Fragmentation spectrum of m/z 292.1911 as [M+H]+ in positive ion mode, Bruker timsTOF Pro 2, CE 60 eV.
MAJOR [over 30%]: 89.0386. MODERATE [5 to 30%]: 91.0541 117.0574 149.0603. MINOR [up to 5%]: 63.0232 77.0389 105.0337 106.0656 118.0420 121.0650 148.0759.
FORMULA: C17H25NO3
NAME: 4-(methoxymethyl)-N-(oxan-4-yl)-N-(propan-2-yl)benzamide
SMILES: COCc1ccc(C(=O)N(C(C)C)C2CCOCC2)cc1
